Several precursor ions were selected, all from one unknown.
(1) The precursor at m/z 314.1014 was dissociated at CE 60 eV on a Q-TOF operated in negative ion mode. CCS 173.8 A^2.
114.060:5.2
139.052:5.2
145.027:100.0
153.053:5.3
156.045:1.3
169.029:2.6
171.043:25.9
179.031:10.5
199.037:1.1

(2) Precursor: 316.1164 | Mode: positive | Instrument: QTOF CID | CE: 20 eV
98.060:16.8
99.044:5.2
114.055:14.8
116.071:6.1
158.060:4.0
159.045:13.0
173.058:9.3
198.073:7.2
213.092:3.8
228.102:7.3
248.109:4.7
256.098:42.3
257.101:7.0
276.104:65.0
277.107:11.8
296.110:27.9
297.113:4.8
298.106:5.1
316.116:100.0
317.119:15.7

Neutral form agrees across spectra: 315.1087 from 314.1014 as [M-H]-, 315.1091 from 316.1164 as [M+H]+.
Q: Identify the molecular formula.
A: C15H16F3NO3
Q: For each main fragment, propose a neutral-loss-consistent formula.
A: from the [M-H]- precursor, 179.031 C10H5F2O-; 171.043 C9H6F3-; 145.027 C7H4F3-
Q: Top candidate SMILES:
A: O=C(CCc1cccc(C(F)(F)F)c1)NC1CC(C(=O)O)C1
